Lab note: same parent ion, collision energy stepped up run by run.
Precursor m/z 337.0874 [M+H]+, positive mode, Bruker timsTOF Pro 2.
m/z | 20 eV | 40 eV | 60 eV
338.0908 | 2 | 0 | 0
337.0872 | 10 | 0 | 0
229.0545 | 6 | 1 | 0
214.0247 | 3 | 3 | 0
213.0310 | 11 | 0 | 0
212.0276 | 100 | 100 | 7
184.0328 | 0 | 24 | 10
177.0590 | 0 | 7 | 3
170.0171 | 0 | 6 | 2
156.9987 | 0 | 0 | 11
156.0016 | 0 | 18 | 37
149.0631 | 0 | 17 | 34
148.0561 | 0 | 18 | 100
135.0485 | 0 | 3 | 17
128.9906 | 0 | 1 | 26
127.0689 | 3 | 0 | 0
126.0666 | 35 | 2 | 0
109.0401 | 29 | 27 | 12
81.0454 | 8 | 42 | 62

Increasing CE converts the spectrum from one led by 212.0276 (C10H8ClFNO+) to one led by 148.0561 (C9H7FN+).
1. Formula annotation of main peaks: 212.0276 C10H8ClFNO+, 184.0328 C9H8ClFN+, 156.0016 C7H4ClFN+, 148.0561 C9H7FN+, 135.0485 C8H6FN+, 128.9906 C6H3ClF+, 126.0666 C5H8N3O+, 109.0401 C5H5N2O+
2. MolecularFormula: C15H14ClFN4O2
3. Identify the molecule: N-[1-(4-chloro-3-fluorophenyl)-5-oxopyrrolidin-3-yl]-2-(1H-pyrazol-5-yl)acetamide
4. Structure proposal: O=C(Cc1ccn[nH]1)NC1CC(=O)N(c2ccc(Cl)c(F)c2)C1
